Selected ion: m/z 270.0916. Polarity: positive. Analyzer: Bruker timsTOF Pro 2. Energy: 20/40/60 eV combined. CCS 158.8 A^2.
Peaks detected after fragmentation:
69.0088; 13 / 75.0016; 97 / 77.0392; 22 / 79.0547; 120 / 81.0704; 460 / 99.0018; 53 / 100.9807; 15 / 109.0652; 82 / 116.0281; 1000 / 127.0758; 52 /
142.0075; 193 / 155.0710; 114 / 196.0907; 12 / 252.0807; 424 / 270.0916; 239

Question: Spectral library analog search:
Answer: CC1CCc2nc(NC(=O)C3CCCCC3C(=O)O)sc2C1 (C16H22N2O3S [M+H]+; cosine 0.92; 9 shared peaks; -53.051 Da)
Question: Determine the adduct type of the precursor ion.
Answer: [M+H]+
Question: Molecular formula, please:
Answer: C11H15N3O3S
Question: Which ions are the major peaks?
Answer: 252.0807 C11H14N3O2S+, 116.0281 C3H6N3S+, 81.0704 C6H9+
Question: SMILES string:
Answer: Cc1nnc(NC(=O)C2CCCCC2C(=O)O)s1
